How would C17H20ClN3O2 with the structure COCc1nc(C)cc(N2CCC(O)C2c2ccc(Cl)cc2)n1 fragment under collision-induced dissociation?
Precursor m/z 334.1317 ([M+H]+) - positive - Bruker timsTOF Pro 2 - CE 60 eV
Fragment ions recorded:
# over 30%
93.045, 107.060, 125.016
# 5 to 30%
80.050, 81.045, 83.061, 89.039, 106.053, 122.072, 123.079, 127.055, 128.057, 134.071, 135.079, 136.008, 150.103, 164.027, 166.098, 210.102, 222.103
